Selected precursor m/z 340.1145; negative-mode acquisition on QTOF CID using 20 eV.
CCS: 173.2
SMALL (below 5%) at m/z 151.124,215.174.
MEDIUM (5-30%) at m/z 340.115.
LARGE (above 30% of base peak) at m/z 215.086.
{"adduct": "[M-H]-", "candidate_formulas": "C16H24NO3PS (+1.0 ppm), C15H20FN3O3S (+2.4 ppm), C18H16F5N (+4.4 ppm), C14H28ClNO2S2 (-9.4 ppm); 64 CHNOPSFCl formulas within 10 ppm", "formula": "C15H20FN3O3S", "smiles": "Cc1nn(CC(C)C)c(C)c1S(=O)(=O)Nc1c(O)cccc1F", "name": "N-(2-fluoro-6-hydroxyphenyl)-3,5-dimethyl-1-(2-methylpropyl)-1H-pyrazole-4-sulfonamide"}
